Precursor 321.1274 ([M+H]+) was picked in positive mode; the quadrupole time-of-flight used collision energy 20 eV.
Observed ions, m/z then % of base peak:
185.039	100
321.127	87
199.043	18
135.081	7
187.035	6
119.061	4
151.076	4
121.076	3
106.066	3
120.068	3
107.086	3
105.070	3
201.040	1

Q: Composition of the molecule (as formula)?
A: C16H20N2O3S
Q: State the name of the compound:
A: 4-methoxy-2,3-dimethyl-N-[2-(pyridin-2-yl)ethyl]benzene-1-sulfonamide
Q: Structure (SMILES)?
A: COc1ccc(S(=O)(=O)NCCc2ccccn2)c(C)c1C
